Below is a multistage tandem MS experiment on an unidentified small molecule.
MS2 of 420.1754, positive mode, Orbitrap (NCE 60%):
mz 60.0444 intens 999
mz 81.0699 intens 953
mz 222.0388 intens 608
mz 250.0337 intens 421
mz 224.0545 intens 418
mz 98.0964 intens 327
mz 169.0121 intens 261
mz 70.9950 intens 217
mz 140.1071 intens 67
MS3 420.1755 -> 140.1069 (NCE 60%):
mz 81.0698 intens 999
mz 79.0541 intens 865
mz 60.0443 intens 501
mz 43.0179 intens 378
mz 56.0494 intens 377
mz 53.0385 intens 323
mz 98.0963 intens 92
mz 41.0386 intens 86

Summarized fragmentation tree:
C21H27FN3O3S+ -(C13H13FN2O2S)-> C8H14NO+
adduct: [M+H]+
formula: C21H26FN3O3S
smiles: COc1ccc(-c2nc(C)c(C(=O)N(C)C3CCC(NC(C)=O)CC3)s2)c(F)c1
